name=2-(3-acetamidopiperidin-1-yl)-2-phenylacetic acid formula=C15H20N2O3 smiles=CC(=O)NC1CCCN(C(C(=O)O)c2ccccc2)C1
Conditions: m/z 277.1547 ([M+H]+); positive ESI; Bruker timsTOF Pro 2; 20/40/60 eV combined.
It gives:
(277.155,100%)
(231.150,32%)
(218.118,43%)
(172.113,6%)
(143.119,23%)
(135.045,16%)
(126.092,31%)
(107.050,15%)
(84.082,37%)
(79.055,25%)
(77.039,12%)
